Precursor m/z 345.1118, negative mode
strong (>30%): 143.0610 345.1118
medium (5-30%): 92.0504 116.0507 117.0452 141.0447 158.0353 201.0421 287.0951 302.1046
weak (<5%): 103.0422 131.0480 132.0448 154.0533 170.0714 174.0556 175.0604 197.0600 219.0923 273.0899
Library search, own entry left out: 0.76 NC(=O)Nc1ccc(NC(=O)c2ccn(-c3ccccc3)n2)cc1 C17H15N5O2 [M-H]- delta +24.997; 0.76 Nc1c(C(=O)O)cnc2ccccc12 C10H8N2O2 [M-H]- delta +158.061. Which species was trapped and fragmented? [M-H]-. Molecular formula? C18H14N6O2. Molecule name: N-[4-(5-oxo-4,5-dihydro-1H-1,2,4-triazol-3-yl)phenyl]-1-phenyl-1H-pyrazole-3-carboxamide. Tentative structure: O=C(Nc1ccc(-c2n[nH]c(=O)[nH]2)cc1)c1ccn(-c2ccccc2)n1. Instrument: Bruker timsTOF Pro 2. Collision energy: 40 eV. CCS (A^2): 197.2.
